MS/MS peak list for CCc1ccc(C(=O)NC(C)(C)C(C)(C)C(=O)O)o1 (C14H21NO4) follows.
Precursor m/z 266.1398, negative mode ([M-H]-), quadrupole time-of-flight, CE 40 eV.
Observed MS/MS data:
87.0446:18 95.0504:100 138.0565:46
CCS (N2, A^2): 168.5
